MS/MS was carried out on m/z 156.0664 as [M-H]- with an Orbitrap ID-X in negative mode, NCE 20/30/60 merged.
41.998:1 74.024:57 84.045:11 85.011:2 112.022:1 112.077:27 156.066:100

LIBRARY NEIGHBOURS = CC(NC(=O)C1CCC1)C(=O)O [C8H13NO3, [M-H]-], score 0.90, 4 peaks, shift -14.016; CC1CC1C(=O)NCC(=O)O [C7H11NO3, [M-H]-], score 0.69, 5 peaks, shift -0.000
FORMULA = C7H11NO3
FRAGMENTS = 112.077 C6H10NO-; 84.045 C4H6NO-; 74.024 C2H4NO2-
SMILES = O=C(O)CNC(=O)C1CCC1
